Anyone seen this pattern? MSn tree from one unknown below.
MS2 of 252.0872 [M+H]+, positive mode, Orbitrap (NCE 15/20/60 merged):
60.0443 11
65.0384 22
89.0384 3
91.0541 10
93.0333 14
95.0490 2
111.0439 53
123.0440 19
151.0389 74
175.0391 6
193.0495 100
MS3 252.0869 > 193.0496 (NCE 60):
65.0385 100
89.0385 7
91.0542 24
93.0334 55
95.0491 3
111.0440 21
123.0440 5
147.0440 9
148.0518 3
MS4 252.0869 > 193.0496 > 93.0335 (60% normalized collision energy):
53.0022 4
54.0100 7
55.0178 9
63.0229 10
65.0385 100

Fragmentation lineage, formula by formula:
C12H14NO5+ -(C2H5NO)-> C10H9O4+ -(C4H4O3)-> C6H5O+
- Candidate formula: C12H13NO5
- Putative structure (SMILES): CC(=O)NC(CC(=O)O)c1ccc2c(c1)OCO2
